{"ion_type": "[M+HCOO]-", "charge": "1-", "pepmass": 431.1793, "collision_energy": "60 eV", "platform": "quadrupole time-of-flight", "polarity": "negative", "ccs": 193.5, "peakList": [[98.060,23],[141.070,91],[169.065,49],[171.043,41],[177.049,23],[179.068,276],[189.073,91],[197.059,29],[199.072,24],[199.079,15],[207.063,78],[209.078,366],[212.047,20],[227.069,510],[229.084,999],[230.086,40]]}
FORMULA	C19H25F3N2O3
NAME	3-hydroxy-N-({4-[3-(trifluoromethyl)phenyl]oxan-4-yl}methyl)piperidine-1-carboxamide
SMILES	O=C(NCC1(c2cccc(C(F)(F)F)c2)CCOCC1)N1CCCC(O)C1
